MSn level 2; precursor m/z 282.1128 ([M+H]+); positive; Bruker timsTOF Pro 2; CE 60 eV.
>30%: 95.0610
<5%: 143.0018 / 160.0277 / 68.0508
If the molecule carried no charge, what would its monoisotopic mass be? 281.1043. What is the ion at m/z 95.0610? C5H7N2+. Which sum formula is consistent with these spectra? C12H16ClN5O. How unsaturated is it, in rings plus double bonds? 7. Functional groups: methoxy; pyrazole; pyrimidine; aryl chloride. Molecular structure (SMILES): c1nn(C)cc1CN(CC)c1nc(OC)ncc1Cl.
